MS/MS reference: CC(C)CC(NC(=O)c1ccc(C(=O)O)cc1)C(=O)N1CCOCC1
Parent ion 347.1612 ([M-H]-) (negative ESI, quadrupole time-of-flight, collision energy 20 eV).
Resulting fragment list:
{"mz": [216.1031, 234.1143, 259.1464, 303.1723, 347.1621], "ab": [6, 3, 9, 100, 97]}
Ion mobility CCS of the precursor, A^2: 199.9
